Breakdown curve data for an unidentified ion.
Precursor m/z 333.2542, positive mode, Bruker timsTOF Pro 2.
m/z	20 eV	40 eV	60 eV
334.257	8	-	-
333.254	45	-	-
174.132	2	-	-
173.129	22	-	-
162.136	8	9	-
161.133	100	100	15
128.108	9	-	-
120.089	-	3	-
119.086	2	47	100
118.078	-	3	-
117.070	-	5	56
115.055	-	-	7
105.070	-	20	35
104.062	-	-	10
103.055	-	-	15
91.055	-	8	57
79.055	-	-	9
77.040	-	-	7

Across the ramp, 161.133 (C12H17+) is the base peak at the low end and 119.086 (C9H11+) at the high end.
1. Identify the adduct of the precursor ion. [M+H]+
2. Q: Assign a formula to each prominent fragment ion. 173.129 C8H17N2O2+, 161.133 C12H17+, 119.086 C9H11+, 117.070 C9H9+, 105.070 C8H9+, 103.055 C8H7+, 91.055 C7H7+
3. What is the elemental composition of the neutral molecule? C20H32N2O2
4. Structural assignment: CC(C)Cc1ccc(C(C)NC(=O)CN(C)CC2CCOC2)cc1
